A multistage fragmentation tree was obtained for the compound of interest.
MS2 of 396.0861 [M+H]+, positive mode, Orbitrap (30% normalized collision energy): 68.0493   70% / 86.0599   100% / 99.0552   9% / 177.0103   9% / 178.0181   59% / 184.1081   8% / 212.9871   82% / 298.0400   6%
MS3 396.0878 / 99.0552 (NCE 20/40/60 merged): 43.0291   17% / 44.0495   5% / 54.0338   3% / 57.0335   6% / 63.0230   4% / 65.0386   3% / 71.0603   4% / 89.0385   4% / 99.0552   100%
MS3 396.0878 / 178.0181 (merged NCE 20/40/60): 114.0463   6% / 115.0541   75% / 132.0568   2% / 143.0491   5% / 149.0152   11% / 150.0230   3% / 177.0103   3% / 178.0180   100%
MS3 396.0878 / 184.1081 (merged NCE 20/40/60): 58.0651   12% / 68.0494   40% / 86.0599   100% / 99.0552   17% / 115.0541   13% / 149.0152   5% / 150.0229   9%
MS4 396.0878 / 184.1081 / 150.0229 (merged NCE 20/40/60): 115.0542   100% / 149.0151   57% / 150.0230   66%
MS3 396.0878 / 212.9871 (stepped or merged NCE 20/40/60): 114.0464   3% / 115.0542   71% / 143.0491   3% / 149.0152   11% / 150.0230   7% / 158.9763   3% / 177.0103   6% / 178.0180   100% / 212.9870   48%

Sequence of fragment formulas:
C18H20Cl2N3O3+, minus C14H13Cl2NO2 gives C4H7N2O+
C18H20Cl2N3O3+, minus C10H6Cl2O gives C8H14N3O2+
C18H20Cl2N3O3+, minus C8H13N3O2 gives C10H7Cl2O+
1. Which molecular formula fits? C18H19Cl2N3O3
2. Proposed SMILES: Clc1cc(Cl)ccc1C1CC1C(=O)N1CC(O)CC1c1nnc(CC)o1
3. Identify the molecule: (3R,5R)-1-[2-(2,4-dichlorophenyl)cyclopropanecarbonyl]-5-(5-ethyl-1,3,4-oxadiazol-2-yl)pyrrolidin-3-ol
